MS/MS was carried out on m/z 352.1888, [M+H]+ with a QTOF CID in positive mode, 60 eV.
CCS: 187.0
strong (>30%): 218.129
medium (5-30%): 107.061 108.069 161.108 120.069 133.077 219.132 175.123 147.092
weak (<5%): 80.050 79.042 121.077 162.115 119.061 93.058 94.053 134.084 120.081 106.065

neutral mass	351.1808
precursor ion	C18H22N7O+
fragments	218.129 C12H16N3O+, 108.069 C6H8N2+, 107.061 C6H7N2+
formula	C18H21N7O
rdbe	12
groups	amide, aniline nitrogen, pyridine, piperidine, pyrimidine
smiles	C1CC(CNC(=O)c2nc3nccc(C)n3n2)CCN1c1ccncc1
